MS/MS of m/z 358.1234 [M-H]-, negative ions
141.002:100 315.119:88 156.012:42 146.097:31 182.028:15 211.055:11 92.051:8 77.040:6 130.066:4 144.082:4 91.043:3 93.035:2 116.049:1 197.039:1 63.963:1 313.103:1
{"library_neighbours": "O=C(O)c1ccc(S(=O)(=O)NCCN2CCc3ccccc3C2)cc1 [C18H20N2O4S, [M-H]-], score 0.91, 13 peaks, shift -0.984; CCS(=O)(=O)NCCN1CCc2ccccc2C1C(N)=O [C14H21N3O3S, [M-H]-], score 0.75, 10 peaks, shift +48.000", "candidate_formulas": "C18H21N3O3S (+0.9 ppm), C13H21F4N3O2S (+4.5 ppm), C13H19ClFN7O2 (+9.5 ppm); 79 CHNOPSFCl formulas within 10 ppm", "formula": "C18H21N3O3S", "fragments": "315.119 C17H19N2O2S-; 156.012 C6H6NO2S-; 141.002 C6H5O2S-", "smiles": "NC(=O)C1c2ccccc2CCN1CCNS(=O)(=O)c1ccccc1", "name": "2-(2-benzenesulfonamidoethyl)-1,2,3,4-tetrahydroisoquinoline-1-carboxamide", "instrument": "Bruker timsTOF Pro 2", "collision_energy": "40 eV", "ccs": "184.1"}
